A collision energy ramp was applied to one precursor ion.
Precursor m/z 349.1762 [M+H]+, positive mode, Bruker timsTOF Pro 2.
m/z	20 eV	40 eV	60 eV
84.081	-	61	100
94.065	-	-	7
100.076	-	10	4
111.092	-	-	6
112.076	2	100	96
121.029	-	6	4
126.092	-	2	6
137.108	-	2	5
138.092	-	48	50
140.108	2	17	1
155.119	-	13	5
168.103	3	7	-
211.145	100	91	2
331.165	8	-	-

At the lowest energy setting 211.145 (C11H19N2O2+) is the base peak; at the highest, 84.081 (C5H10N+) is.
Q: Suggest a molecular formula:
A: C18H24N2O5
Q: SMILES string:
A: CCC(=O)N1CCCC(C(=O)NCCOc2ccc(C(=O)O)cc2)C1
